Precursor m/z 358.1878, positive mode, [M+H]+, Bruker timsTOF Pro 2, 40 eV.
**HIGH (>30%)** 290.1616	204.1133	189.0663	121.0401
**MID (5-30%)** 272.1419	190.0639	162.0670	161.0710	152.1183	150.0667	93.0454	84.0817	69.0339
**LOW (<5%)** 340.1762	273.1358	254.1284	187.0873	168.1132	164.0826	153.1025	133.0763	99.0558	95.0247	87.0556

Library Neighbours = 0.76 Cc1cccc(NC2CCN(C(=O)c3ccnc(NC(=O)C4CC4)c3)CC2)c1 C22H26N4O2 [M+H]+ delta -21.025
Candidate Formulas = C18H23N5O3 (+1.2 ppm), C16H25F2N5S (+1.8 ppm), C14H27F3N3O2P (+3.4 ppm), C10H24FN7O6 (+9.3 ppm); 45 CHNOPSFCl formulas within 10 ppm
Formula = C18H23N5O3
Fragments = 290.1616 C14H20N5O2+; 204.1133 C11H14N3O+; 189.0663 C10H9N2O2+; 152.1183 C8H14N3+; 121.0401 C6H5N2O+
Diagnostic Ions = 84.0817 = tetrahydropyridinium (piperidine type)
Rdbe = 10
Smiles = O=C(Nc1cc(C(=O)N2CCCC(N3CCNC3=O)C2)ccn1)C1CC1
